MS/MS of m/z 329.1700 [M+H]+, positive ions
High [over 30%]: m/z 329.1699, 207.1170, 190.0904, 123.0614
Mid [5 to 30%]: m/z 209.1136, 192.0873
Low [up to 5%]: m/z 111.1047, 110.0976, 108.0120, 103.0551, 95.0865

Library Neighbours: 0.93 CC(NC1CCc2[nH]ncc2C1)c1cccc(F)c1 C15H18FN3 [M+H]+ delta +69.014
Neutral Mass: 328.1621
Formula: C16H25FN2O2S
Smiles: c1c(F)cccc1C(C)NC1CCN(S(C)(=O)=O)CC1CC
Instrument: Bruker timsTOF Pro 2
Collision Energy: 20 eV
Ccs: 171.0
